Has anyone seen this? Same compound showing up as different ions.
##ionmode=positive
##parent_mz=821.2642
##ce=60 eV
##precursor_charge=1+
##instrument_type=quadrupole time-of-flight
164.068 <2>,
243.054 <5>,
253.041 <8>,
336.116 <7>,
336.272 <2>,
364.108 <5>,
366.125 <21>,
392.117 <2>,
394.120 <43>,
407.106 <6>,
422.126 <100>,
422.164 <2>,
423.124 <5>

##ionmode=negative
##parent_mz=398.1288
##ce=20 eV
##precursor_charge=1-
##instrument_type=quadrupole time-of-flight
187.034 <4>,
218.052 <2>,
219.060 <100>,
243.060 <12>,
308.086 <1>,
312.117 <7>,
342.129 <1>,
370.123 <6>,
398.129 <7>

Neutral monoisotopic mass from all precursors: 399.1375 from 821.2642 as [2M+Na]+; 399.1361 from 398.1288 as [M-H]-.
1. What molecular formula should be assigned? C19H21N5O3S
2. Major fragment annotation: from the [2M+Na]+ precursor, 422.126 C19H21N5NaO3S+; 253.041 C12H10N2NaOS+
3. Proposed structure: COc1ccc(C)cc1-c1csc(NC(=O)c2cn(CC3(C)COC3)nn2)n1
